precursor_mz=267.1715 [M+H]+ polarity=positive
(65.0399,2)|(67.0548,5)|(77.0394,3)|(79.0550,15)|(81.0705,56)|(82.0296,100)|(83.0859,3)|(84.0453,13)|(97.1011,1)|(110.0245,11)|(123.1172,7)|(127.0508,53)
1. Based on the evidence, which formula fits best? C14H22N2O3
2. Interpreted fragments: 127.0508 C5H7N2O2+, 82.0296 C4H4NO+, 81.0705 C6H9+
3. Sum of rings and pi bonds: 5
4. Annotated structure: C1CCC(C(C)(CO)NC(=O)c2cc(C)no2)CC1
5. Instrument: Bruker timsTOF Pro 2
6. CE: 40 eV
